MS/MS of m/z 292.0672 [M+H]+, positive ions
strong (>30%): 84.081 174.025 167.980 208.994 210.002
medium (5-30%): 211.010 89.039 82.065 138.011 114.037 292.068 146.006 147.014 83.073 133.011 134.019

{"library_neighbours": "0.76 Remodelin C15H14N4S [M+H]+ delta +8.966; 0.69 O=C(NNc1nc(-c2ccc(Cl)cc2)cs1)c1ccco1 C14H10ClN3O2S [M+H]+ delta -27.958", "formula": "C14H14ClN3S", "fragments": "211.010 C9H8ClN2S+, 210.002 C9H7ClN2S+, 208.994 C9H6ClN2S+, 174.025 C9H6N2S+, 84.081 C5H10N+", "class": "Thiazoles", "smiles": "Clc1ccc(-c2csc(NN=C3CCCC3)n2)cc1", "name": "CPTH2", "instrument": "Orbitrap ID-X, MSn scans merged into one pseudo-MS2", "collision_energy": "merged NCE 20/30/40/60"}
